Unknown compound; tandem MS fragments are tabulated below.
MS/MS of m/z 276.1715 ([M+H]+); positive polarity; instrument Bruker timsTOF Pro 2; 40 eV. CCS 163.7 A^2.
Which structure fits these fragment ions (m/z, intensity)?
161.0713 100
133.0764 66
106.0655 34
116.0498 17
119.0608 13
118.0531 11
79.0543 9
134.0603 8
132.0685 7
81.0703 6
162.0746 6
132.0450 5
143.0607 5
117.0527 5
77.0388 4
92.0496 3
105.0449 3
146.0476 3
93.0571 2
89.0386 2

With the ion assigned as [M+H]+, the free molecule has mass 276.1715 - 1.0073 = 275.1642.
Against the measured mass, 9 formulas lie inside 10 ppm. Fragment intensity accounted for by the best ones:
C8H21N9S +0.6 ppm, 19%
C15H21N3O2 +3.1 ppm, 97%
C10H22ClN7 +6.2 ppm, 39%
C8H18FN9O +8.7 ppm, 61%
The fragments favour C15H21N3O2 (+3.1 ppm; RDBE 7).
Fragment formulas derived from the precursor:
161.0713 C9H9N2O+, loss of C6H13NO
143.0607 C9H7N2+, loss of C6H15NO2
133.0764 C8H9N2+, loss of C7H13NO2
132.0685 C8H8N2+, loss of C7H14NO2
132.0450 C8H6NO+, loss of C7H16N2O
119.0608 C7H7N2+, loss of C8H15NO2
118.0531 C7H6N2+, loss of C8H16NO2
81.0703 C6H9+, loss of C9H13N3O2
79.0543 C6H7+, loss of C9H15N3O2
Annotation: Cc1ccc(-c2n[nH]cc2CNCC2(CCO)CC2)o1, C15H21N3O2
